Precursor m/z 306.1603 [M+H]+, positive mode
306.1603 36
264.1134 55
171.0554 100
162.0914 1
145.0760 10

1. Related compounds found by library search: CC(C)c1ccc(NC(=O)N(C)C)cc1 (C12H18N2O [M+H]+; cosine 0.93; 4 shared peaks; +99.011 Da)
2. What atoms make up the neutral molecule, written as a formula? C19H19N3O
3. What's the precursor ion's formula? C19H20N3O+
4. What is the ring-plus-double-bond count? 12
5. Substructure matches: amide; benzene ring; pyrazole
6. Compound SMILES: CC(C)c1cccc(NC(=O)c2ccc(-n3cccn3)cc2)c1
7. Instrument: Orbitrap ID-X
8. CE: 30% (normalized)
